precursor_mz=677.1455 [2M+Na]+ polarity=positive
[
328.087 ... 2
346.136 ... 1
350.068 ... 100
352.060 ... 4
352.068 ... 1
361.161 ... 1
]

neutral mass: 327.0777
formula: C14H17NO6S
instrument: Bruker timsTOF Pro 2
collision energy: 40 eV
ccs: 289.1
